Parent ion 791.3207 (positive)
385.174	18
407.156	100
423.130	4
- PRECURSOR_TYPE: [2M+Na]+
- Monoisotopic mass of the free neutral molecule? 384.1661
- What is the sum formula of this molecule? C19H23F3N2O3
- Instrument: Bruker timsTOF Pro 2
- Energy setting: 20/40/60 eV combined
- CCS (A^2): 261.7
